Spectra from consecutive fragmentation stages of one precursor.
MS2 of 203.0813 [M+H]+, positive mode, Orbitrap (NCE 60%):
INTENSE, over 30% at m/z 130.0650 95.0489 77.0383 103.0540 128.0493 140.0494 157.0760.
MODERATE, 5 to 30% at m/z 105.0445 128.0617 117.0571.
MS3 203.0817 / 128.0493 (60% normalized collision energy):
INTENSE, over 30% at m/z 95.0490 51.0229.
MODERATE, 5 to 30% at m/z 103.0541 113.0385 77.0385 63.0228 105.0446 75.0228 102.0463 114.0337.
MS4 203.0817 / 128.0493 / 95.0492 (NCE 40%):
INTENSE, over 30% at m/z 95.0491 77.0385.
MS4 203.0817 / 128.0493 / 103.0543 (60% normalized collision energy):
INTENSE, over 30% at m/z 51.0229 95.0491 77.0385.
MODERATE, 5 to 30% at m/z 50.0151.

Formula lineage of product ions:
C11H11N2O2+, minus C2H5NO2 gives C9H6N+
{"formula": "C11H10N2O2", "smiles": "O=C(O)Cn1ccc(-c2ccccc2)n1"}
